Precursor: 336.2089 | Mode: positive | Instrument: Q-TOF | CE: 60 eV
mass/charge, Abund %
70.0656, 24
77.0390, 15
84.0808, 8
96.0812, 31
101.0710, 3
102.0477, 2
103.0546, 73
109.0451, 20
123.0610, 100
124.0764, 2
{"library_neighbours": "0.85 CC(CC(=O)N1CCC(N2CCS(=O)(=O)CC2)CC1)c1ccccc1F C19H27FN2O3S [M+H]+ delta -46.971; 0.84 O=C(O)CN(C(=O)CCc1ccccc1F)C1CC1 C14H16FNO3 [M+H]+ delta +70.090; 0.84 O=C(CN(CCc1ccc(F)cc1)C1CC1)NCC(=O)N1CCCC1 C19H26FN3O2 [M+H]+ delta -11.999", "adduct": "[M+H]+", "formula": "C18H26FN3O2", "diagnostic_ions": "109.0451 = fluorobenzyl, 84.0808 = tetrahydropyridinium (piperidine type), 77.0390 = phenyl", "smiles": "CNC(=O)CN1CCC(NC(=O)CC(C)c2ccccc2F)CC1", "name": "3-(2-fluorophenyl)-N-{1-[(methylcarbamoyl)methyl]piperidin-4-yl}butanamide"}
